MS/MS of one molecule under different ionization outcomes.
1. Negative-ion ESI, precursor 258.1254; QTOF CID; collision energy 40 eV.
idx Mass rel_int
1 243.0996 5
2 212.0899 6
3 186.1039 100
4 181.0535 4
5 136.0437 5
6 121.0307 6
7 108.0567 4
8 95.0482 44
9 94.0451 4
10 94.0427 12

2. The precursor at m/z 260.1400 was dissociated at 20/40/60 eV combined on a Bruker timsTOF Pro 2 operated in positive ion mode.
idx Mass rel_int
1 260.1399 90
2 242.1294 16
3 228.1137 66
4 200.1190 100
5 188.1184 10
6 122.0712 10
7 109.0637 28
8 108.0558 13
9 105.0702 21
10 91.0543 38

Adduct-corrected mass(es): 259.1327 from 258.1254 as [M-H]-, 259.1327 from 260.1400 as [M+H]+.
Formula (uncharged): C14H17N3O2
Major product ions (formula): from the [M+H]+ precursor, 242.1294 C14H16N3O+; 228.1137 C13H14N3O+; 200.1190 C12H14N3+; 105.0702 C8H9+; 91.0543 C7H7+
What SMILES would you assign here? COCC(=O)Nc1cc(CCc2ccccc2)n[nH]1
